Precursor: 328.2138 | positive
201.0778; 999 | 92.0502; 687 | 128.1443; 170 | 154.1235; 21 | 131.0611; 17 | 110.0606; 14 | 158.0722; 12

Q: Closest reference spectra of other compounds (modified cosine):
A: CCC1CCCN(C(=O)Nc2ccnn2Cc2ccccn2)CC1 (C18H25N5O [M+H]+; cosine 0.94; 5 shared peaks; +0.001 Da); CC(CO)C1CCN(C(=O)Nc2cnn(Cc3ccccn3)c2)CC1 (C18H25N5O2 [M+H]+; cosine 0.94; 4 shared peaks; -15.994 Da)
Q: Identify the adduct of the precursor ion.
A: [M+H]+
Q: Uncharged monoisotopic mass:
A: 327.2059
Q: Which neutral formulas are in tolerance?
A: C18H25N5O (+1.9 ppm), C16H30N3O2P (-3.2 ppm), C13H31FN3O3P (-6.7 ppm); 17 CHNOPSFCl formulas within 10 ppm
Q: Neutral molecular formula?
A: C18H25N5O
Q: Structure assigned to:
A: 3-(2-methylpropyl)-N-{1-[(pyridin-2-yl)methyl]-1H-pyrazol-5-yl}pyrrolidine-1-carboxamide
Q: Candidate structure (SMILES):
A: CC(C)CC1CCN(C(=O)Nc2ccnn2Cc2ccccn2)C1
Q: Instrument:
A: Bruker timsTOF Pro 2
Q: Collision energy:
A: 40 eV
Q: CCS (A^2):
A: 185.5
